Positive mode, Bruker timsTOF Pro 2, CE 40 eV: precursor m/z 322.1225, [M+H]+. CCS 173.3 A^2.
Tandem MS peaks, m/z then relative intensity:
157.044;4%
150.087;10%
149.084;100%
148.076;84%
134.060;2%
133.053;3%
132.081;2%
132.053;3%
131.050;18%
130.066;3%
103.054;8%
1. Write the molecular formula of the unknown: C15H19N3O3S
2. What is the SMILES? CC(C)n1cnc(S(=O)(=O)N2CCCc3cccc(O)c32)c1
3. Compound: 1-{[1-(propan-2-yl)-1H-imidazol-4-yl]sulfonyl}-1,2,3,4-tetrahydroquinolin-8-ol
